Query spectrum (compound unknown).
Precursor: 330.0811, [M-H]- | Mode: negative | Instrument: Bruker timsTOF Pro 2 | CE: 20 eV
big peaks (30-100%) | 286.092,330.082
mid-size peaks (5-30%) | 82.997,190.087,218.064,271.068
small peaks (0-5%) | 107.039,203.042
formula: C17H17NO4S
groups: carboxylic acid, amide, methoxy, benzene ring, thiophene
smiles: COc1ccc(N(Cc2cccs2)C(=O)C2CC2C(=O)O)cc1
